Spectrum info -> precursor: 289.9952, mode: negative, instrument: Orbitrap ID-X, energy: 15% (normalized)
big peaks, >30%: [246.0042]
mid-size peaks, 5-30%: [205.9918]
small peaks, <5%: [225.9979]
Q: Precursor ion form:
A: [M-H]-
Q: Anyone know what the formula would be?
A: C10H5ClF3N3O2
Q: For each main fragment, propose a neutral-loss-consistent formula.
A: 246.0042 C9H4ClF3N3-; 205.9918 C9H2ClFN3-
Q: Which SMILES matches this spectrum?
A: O=C(O)c1cnn(-c2ncccc2Cl)c1C(F)(F)F
